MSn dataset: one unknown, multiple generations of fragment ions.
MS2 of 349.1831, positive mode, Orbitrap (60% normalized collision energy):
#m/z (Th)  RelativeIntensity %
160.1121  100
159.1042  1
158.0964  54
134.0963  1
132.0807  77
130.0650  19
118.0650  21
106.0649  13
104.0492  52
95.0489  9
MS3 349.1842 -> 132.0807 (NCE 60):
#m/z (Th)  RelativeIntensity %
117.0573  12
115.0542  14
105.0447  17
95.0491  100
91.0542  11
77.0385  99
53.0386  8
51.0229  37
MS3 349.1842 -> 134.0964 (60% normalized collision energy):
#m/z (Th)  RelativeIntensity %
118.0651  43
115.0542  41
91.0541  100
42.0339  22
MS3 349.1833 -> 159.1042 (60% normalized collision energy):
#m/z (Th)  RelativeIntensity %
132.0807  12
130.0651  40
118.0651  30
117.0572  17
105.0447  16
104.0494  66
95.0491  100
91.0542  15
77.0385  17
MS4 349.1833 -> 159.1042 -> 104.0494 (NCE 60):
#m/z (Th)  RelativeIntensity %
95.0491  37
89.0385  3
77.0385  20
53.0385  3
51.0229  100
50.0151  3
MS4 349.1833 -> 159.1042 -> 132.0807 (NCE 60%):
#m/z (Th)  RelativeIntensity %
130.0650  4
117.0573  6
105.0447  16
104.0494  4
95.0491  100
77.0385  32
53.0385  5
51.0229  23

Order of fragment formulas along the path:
C18H23F2N4O+ -(C9H13F2N3O)-> C9H10N+
C18H23F2N4O+ -(C9H11F2N3O)-> C9H12N+
ADDUCT: [M+H]+
FORMULA: C18H22F2N4O
SMILES: CN(C(=O)c1ccnn1CC(F)F)C1CCCN(c2ccccc2)C1
